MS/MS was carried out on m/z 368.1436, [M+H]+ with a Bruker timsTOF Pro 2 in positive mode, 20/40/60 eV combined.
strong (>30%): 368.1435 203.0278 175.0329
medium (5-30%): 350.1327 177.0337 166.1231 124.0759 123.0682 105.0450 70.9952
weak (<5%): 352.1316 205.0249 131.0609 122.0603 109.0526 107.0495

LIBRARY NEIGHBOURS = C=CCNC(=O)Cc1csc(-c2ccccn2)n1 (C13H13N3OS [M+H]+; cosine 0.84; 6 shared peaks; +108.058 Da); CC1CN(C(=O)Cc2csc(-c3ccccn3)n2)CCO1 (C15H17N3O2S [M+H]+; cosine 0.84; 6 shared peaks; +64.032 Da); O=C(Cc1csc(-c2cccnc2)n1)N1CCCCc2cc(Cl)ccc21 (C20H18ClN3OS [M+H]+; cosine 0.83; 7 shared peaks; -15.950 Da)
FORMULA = C20H21N3O2S
SMILES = CCCOc1ccc(NC(=O)Cc2csc(-c3cccnc3)n2)c(C)c1
NAME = N-(2-methyl-4-propoxyphenyl)-2-[2-(pyridin-3-yl)-1,3-thiazol-4-yl]acetamide
